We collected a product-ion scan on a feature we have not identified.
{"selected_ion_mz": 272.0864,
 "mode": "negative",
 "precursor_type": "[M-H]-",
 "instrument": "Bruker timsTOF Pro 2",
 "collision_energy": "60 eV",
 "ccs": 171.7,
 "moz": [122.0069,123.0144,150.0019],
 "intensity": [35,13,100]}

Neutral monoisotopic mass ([M-H]-): 272.0864 + 1.0073 = 273.0937 Da
Of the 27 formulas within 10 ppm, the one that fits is C14H15N3OS (+0.3 ppm, RDBE 9).
Interpretation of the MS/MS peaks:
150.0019 C7H4NOS-, loss of C7H10N2
123.0144 C6H5NS-, loss of C8H9N2O
122.0069 C6H4NS-, loss of C8H10N2O
Identified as N(C(C)=O)c1ccc(Sc2nc(C)cc(C)n2)cc1 (molecular formula C14H15N3OS).
